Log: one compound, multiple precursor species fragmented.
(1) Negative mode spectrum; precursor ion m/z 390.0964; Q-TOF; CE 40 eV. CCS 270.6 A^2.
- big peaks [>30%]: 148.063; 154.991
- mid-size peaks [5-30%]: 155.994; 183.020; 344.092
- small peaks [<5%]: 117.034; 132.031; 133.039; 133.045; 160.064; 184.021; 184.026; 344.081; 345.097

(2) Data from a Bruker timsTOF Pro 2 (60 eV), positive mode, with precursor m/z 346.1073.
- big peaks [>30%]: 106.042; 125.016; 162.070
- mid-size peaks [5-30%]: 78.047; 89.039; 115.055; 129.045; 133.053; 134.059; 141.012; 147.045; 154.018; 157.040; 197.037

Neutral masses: 345.0982 from 390.0964 as [M+HCOO]-, 345.1000 from 346.1073 as [M+H]+.
Question: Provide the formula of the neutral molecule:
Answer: C16H16ClN5O2
Question: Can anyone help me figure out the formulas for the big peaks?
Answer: from the [M+H]+ precursor, 197.037 C10H10ClO2+, 147.045 C9H7O2+, 141.012 C7H6ClO+, 125.016 C7H6Cl+, 89.039 C7H5+
Question: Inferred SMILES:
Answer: Cn1cc2c(NCCc3cc(Cl)c4c(c3)OCCO4)ncnc2n1
Question: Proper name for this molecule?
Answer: N-[2-(8-chloro-2,3-dihydro-1,4-benzodioxin-6-yl)ethyl]-2-methyl-2H-pyrazolo[3,4-d]pyrimidin-4-amine
